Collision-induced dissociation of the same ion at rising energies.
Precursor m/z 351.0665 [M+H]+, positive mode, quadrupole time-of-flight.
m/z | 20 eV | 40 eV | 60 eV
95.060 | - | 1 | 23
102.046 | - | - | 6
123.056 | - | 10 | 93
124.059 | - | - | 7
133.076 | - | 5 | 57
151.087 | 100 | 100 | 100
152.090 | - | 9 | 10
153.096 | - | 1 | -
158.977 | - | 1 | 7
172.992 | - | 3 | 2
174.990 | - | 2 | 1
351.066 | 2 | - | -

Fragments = 151.087 C8H11N2O+, 133.076 C8H9N2+, 123.056 C6H7N2O+, 95.060 C5H7N2+
Formula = C17H16Cl2N2O2
Smiles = O=C(CCc1ccc(Cl)cc1Cl)N1CCCc2cc[nH]c(=O)c21
Name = 1-[3-(2,4-dichlorophenyl)propanoyl]-1,2,3,4,7,8-hexahydro-1,7-naphthyridin-8-one
